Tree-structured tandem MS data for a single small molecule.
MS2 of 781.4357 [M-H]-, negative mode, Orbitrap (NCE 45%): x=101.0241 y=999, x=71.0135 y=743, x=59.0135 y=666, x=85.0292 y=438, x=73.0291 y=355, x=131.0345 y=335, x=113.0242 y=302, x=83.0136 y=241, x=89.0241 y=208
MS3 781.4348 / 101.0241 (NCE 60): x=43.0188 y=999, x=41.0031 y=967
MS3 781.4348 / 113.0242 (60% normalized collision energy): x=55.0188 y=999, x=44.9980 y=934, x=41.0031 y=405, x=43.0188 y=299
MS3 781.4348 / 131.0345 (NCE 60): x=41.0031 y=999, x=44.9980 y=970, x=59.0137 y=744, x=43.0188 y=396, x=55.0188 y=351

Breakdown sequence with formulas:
C41H65O14-, minus C37H60O11 gives C4H5O3-
C41H65O14-, minus C36H60O11 gives C5H5O3-
C41H65O14-, minus C36H58O10 gives C5H7O4-
Formula: C41H66O14
Smiles: OCC1OC(OC2C(OC3CCC45CC46CC(O)C4(C)C(C(C)CCC=C(C)C(=O)O)CC(O)C4(C)C6CCC5C3(C)C)OCC(O)C2O)C(O)C(O)C1O
